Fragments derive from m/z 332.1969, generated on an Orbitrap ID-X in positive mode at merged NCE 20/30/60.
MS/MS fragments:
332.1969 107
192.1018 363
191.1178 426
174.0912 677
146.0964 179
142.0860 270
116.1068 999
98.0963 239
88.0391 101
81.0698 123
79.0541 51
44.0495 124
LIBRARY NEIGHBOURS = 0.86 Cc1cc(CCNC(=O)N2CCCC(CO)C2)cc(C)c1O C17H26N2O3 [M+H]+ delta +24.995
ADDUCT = [M+H]+
NEUTRAL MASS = 331.1896
FORMULA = C18H25N3O3
FRAGMENTS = 191.1178 C11H15N2O+; 174.0912 C11H12NO+; 116.1068 C6H14NO+
GROUPS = lactam, alcohol, urea, benzene ring, piperidine
SMILES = O=C(NCc1cccc(N2CCCC2=O)c1)N1CCCC(CO)C1
